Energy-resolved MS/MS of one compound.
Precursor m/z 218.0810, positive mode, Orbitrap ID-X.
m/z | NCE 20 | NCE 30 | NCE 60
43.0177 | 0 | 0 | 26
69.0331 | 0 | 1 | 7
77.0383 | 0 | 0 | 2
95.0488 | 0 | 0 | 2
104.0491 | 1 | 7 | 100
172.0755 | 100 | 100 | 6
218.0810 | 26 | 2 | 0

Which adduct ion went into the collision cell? [M+H]+. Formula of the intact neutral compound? C12H11NO3. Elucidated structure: Cc1oc(-c2ccccc2)nc1CC(=O)O.
